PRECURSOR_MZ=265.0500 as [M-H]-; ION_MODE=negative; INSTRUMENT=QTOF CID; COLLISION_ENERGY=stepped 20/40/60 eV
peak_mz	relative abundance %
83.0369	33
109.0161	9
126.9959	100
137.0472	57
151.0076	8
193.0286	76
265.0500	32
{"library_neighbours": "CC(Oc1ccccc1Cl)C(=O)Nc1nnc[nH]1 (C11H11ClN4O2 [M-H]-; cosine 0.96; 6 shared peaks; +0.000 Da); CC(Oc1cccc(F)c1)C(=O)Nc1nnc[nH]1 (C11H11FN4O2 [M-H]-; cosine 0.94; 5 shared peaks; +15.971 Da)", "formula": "C11H11ClN4O2", "precursor_ion": "C11H10ClN4O2-", "smiles": "C(=O)(Nc1nnc[nH]1)C(C)Oc1cccc(Cl)c1"}
